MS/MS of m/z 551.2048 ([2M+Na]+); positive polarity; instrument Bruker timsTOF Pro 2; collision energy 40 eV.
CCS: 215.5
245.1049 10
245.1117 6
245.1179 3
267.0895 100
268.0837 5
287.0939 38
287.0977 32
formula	C14H14F2N2O
